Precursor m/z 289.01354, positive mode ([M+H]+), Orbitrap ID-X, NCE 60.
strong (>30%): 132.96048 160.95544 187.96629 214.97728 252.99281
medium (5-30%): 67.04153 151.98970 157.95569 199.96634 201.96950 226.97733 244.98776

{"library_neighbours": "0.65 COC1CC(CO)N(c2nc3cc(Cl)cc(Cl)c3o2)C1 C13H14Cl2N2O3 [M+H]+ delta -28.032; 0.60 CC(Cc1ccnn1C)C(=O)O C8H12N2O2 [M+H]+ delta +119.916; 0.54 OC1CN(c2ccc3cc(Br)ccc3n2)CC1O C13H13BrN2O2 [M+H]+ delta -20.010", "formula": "C11H10Cl2N2O3", "fragments": "252.99281 C11H7Cl2N2O+, 226.97733 C9H5Cl2N2O+, 214.97728 C8H5Cl2N2O+, 199.96634 C8H4Cl2NO+, 187.96629 C7H4Cl2NO+", "smiles": "OC1CN(c2nc3cc(Cl)cc(Cl)c3o2)CC1O"}
